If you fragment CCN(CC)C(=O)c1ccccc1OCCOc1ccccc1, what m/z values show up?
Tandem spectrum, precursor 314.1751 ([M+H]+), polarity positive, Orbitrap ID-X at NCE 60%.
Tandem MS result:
tall (above 30% of base peak) at m/z 91.0545 [C7H7+] 95.0495 [C6H7O+].
medium (5-30%) at m/z 93.0702 [C7H9+] 100.1124 103.0546 [C8H7+] 119.0497 [C8H7O+] 121.0290 [C7H5O2+] 121.0653 [C8H9O+] 147.0448 [C9H7O2+].
short (below 5%) at m/z 77.0388 [C6H5+] 107.0496 [C7H7O+].
